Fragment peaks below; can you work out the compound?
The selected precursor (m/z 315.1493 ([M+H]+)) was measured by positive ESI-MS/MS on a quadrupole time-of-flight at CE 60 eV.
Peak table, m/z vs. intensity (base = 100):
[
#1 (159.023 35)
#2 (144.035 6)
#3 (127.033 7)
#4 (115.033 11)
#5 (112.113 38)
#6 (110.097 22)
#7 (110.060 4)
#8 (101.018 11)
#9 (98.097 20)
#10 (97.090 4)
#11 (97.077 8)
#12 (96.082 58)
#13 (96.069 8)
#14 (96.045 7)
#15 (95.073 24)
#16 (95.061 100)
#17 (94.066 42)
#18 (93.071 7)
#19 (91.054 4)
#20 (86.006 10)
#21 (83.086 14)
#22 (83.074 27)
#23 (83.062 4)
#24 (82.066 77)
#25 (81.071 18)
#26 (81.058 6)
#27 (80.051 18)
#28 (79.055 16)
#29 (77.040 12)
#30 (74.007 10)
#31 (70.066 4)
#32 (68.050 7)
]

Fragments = 112.113 C7H14N+, 96.082 C6H10N+, 95.061 C5H7N2+, 94.066 C6H8N+, 82.066 C5H8N+
Formula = C13H22N4O3S
Smiles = Cc1nc(S(=O)(=O)N2CCCC(CC(N)=O)CC2)cn1C
